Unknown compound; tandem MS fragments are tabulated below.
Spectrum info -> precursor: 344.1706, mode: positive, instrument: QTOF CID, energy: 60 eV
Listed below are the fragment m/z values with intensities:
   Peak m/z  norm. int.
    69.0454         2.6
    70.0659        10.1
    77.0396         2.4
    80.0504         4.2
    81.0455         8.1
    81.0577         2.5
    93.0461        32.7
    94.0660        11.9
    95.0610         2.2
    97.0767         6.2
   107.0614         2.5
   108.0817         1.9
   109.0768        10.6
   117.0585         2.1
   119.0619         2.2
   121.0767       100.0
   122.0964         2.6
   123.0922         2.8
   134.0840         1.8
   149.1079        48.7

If [M+H]+ is correct, the neutral compound is 344.1706 - 1.0073 = 343.1633 Da.
41 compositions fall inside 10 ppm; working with C15H20F3N5O (+3.9 ppm; RDBE 7).
Working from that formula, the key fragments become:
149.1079 C9H13N2+, loss of C6H8F3N3O
97.0767 C5H9N2+, loss of C10H12F3N3O
70.0659 C4H8N+, loss of C11H13F3N4O
Verdict: CCn1cc(C2CCN(Cc3nc(CC(F)(F)F)no3)CC2)cn1 (formula C15H20F3N5O).
